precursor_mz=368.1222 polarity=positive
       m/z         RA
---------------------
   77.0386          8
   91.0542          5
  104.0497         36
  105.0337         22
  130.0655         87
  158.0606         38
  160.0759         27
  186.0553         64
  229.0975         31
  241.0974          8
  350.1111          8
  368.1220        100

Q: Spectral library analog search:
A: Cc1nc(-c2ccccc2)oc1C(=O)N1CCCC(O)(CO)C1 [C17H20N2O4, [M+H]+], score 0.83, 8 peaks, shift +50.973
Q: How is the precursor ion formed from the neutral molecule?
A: [M+H]+
Q: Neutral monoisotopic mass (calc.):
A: 367.1144
Q: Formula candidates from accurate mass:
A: C17H16F3N3O3 (+1.5 ppm), C11H17F3N7O2P (+4.3 ppm), C23H14FN3O (+7.7 ppm), C16H24Cl2FNO3 (+8.7 ppm); 105 CHNOPSFCl formulas within 10 ppm
Q: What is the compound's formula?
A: C17H16F3N3O3
Q: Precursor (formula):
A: C17H17F3N3O3+
Q: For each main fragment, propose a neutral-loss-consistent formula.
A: 186.0553 C11H8NO2+, 158.0606 C10H8NO+, 130.0655 C9H8N+
Q: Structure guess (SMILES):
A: Cc1nc(-c2ccccc2)oc1C(=O)NC1CCN(CC(F)(F)F)C1=O
Q: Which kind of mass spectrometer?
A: Bruker timsTOF Pro 2
Q: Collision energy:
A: stepped 20/40/60 eV
Q: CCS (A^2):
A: 187.3
